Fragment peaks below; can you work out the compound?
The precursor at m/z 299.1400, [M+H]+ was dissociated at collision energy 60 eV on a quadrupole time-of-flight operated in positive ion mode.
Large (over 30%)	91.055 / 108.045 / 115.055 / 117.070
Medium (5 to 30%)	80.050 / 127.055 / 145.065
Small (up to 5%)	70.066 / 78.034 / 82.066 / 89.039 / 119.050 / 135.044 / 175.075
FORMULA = C17H18N2O3
SMILES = Cc1cc[nH]c1C(=O)N1CCCC1c1ccc2c(c1)OCO2
